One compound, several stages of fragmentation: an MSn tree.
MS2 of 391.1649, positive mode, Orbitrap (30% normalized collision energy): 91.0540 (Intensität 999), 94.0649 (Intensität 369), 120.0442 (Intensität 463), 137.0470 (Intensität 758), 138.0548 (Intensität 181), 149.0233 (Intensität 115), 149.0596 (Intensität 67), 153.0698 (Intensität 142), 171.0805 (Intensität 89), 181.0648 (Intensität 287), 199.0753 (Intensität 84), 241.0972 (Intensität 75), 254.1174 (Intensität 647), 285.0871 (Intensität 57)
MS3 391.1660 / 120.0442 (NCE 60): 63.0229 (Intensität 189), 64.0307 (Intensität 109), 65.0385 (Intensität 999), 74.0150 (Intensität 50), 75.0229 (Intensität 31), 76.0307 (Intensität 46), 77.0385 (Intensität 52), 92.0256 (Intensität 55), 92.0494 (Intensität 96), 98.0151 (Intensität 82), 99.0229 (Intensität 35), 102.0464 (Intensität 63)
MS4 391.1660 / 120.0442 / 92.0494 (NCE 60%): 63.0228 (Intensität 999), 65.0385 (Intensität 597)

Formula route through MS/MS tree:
C23H23N2O4+, minus C16H17NO3 gives C7H6NO+, minus CO gives C6H6N+
Adduct	[M+H]+
Formula	C23H22N2O4
Smiles	CCOc1cc(C=NNc2ccccc2C(=O)O)ccc1OCc1ccccc1
Name	2-{2-[4-(benzyloxy)-3-ethoxybenzylidene]hydrazino}benzoic acid
